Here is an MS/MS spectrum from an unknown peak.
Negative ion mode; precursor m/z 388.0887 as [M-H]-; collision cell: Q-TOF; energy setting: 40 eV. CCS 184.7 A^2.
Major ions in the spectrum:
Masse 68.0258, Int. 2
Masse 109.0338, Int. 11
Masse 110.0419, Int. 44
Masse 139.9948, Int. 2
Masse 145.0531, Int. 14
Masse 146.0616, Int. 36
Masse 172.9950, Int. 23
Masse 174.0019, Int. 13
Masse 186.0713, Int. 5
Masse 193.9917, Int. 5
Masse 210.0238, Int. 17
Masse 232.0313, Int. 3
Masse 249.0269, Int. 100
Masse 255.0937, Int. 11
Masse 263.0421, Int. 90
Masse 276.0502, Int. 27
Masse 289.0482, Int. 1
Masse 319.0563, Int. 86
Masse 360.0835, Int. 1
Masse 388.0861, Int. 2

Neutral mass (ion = [M-H]-): 388.0887 + 1.0073 = 389.0960 Da.
Of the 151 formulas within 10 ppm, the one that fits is C17H16FN5O3S (+0.5 ppm, RDBE 12).
So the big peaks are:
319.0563 C15H12FN2O3S-, loss of C2H3N3
210.0238 C9H8NO3S-, loss of C8H7FN4
193.9917 C8H4NO3S-, loss of C9H11FN4
146.0616 C9H8NO-, loss of C8H7FN4O2S
110.0419 C6H5FN-, loss of C11H10N4O3S
Formula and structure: C17H16FN5O3S; O=C(NCCn1ccnn1)c1cccc(S(=O)(=O)Nc2ccc(F)cc2)c1
